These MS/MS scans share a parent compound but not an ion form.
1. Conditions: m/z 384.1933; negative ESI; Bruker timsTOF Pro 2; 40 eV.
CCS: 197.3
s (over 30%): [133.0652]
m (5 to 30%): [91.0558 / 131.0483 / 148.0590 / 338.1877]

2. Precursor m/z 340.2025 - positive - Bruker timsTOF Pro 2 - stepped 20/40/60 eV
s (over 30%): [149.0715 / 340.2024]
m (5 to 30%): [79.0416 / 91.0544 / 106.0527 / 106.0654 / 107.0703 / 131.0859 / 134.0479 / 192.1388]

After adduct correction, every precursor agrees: 339.1951 from 384.1933 as [M+HCOO]-, 339.1952 from 340.2025 as [M+H]+.
Question: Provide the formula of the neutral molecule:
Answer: C20H25N3O2
Question: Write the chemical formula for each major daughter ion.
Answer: from the [M+H]+ precursor, 149.0715 C8H9N2O+, 134.0479 C7H6N2O+, 131.0859 C10H11+, 106.0527 C6H6N2+, 79.0416 C5H5N+
Question: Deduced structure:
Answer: c1ccc(CCC2CN(C(=O)NC(C)c3ccncc3)CCO2)cc1
